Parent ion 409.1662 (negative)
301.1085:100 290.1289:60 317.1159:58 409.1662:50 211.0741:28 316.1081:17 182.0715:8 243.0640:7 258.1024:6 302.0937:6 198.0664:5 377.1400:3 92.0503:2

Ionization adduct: [M-H]-
Calculate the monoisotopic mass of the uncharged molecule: 410.1743
Molecular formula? C25H22N4O2
Fragmentation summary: 317.1159 C19H15N3O2-; 301.1085 C18H13N4O-; 290.1289 C18H16N3O-
Structure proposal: COc1ccccc1C1C(C(=O)Nc2ccccc2)=C(C)Nc2nc3ccccc3n21
MS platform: Orbitrap ID-X
Which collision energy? 20% (normalized)
